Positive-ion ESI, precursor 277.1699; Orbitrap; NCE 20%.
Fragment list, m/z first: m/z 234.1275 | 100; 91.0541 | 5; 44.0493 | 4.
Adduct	[M+H]+
Formula	C19H20N2
Precursor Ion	C19H21N2+
Fragments	234.1275 C17H16N+, 91.0541 C7H7+, 44.0493 C2H6N+
Diagnostic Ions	91.0541 = benzyl/tropylium
Groups	tertiary amine, benzene ring, indole
Name	Mebhydrolin
Smiles	CN1CCc2c(c3ccccc3n2Cc2ccccc2)C1
